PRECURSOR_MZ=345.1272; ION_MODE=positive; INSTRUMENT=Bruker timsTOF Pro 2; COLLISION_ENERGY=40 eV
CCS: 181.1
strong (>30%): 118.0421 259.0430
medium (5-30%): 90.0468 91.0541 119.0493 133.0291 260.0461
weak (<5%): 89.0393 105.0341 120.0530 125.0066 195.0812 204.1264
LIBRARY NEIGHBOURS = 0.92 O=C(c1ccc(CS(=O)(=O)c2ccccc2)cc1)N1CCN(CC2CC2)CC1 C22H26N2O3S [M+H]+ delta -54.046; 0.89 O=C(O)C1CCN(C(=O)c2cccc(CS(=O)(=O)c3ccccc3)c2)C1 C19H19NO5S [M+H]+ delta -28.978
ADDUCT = [M+H]+
NEUTRAL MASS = 344.1195
FORMULA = C18H20N2O3S
FRAGMENTS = 259.0430 C14H11O3S+, 118.0421 C8H6O+, 90.0468 C7H6+
SMILES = NC1CCN(C(=O)c2cccc(CS(=O)(=O)c3ccccc3)c2)C1
